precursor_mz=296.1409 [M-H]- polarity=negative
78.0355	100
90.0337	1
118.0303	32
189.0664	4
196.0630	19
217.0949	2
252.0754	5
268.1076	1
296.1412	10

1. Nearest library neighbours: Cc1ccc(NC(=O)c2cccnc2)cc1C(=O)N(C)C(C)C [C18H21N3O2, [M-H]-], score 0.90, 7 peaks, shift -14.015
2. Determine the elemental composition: C17H19N3O2
3. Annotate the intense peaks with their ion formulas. 196.0630 C12H8N2O-, 118.0303 C7H4NO-, 78.0355 C5H4N-
4. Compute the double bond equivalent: 10
5. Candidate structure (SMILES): CCN(CC)C(=O)c1ccc(NC(=O)c2ccncc2)cc1
6. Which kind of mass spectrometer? Bruker timsTOF Pro 2
7. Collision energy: 40 eV
8. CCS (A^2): 178.8
